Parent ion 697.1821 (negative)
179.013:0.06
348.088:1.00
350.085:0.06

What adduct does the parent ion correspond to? [2M-H]-. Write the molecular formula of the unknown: C15H16ClN5O3. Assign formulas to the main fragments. 179.013 C7H4ClN4-. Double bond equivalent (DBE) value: 10. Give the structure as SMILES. O=C(O)C1CCCCN1C(=O)Cn1nnc(-c2ccc(Cl)cc2)n1. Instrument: Bruker timsTOF Pro 2. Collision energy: 20 eV. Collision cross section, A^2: 258.3.
